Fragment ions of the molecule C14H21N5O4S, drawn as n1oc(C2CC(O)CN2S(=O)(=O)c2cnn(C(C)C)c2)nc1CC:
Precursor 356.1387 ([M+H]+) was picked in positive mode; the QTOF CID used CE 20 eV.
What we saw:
173.039 141
258.091 999
260.088 52
356.139 69
